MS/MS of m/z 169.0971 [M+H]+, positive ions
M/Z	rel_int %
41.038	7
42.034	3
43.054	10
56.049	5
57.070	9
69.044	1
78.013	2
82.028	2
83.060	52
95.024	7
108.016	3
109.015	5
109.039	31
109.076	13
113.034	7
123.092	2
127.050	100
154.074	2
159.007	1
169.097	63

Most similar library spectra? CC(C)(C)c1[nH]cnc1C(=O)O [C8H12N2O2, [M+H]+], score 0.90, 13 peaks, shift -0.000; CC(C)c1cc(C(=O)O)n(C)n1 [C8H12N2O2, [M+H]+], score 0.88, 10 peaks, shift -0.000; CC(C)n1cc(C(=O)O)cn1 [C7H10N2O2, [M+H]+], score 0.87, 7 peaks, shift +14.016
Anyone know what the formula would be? C8H12N2O2
Which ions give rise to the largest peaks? 127.050 C5H7N2O2+; 109.076 C6H9N2+; 109.039 C5H5N2O+; 83.060 C4H7N2+; 43.054 C3H7+
Proposed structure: OC(=O)c1cn(C)nc1C(C)C
Which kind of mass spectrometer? Orbitrap ID-X
Collision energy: 30% (normalized)
